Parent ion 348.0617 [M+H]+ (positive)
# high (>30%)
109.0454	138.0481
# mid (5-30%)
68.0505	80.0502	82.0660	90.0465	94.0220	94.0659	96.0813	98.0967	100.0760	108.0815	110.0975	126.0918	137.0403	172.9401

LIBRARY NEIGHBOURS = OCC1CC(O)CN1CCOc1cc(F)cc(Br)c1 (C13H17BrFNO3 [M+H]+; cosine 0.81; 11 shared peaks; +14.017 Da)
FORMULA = C14H19BrFNO3
FRAGMENTS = 138.0481 C8H7FO+, 137.0403 C8H6FO+, 109.0454 C7H6F+
SMILES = COC1CC(CO)N(CCOc2cc(F)cc(Br)c2)C1
NAME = [(2S,4S)-1-[2-(3-bromo-5-fluorophenoxy)ethyl]-4-methoxypyrrolidin-2-yl]methanol
INSTRUMENT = Bruker timsTOF Pro 2
COLLISION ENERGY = 60 eV
CCS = 171.6
